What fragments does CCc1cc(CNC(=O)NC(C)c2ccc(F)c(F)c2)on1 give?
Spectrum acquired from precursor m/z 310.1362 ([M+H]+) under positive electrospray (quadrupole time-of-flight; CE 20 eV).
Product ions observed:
  72.0440  0.37
  110.0602  0.21
  127.0868  0.47
  138.0717  0.05
  141.0514  1.00
  153.0662  0.07
  170.0928  0.69
  310.1365  0.26
CCS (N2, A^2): 170.8
